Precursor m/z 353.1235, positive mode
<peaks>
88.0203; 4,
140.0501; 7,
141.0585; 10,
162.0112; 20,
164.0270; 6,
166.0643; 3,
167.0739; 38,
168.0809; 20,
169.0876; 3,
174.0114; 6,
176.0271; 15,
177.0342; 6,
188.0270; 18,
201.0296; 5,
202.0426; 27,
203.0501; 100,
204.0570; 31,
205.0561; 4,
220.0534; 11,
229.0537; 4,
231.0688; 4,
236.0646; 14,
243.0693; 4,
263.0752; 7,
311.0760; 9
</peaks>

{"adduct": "[M+H]+", "formula": "C18H19ClF2N2O", "neutral_losses": "C3H6 (propene) to 311.0760", "rdbe": "9", "smiles": "CC(C)N(CC(F)F)C(=O)c1cc(C2CC2)nc2ccc(Cl)cc12", "instrument": "Bruker timsTOF Pro 2", "collision_energy": "60 eV", "ccs": "179.5"}
